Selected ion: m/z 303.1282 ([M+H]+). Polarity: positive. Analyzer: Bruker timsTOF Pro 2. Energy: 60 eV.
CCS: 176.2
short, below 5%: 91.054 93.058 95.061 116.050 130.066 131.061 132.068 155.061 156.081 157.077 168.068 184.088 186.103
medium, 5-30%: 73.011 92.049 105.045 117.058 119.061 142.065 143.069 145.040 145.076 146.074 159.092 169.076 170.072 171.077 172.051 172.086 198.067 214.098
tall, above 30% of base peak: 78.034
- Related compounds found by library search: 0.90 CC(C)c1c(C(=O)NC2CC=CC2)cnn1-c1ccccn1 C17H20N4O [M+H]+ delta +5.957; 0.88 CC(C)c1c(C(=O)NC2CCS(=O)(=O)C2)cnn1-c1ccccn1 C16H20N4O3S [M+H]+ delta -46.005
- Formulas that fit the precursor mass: C12H25ClFO3P (-1.5 ppm), C15H18N4OS (+2.6 ppm), C7H17ClF2N8O (+9.0 ppm); 40 CHNOPSFCl formulas within 10 ppm
- Which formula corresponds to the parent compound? C15H18N4OS
- Going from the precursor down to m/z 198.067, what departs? C4H11NS
- Degree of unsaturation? 9
- What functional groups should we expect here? amide, thioether, pyridine, pyrazole
- SMILES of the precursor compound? CC(C)c1c(C(=O)NC2CSC2)cnn1-c1ccccn1
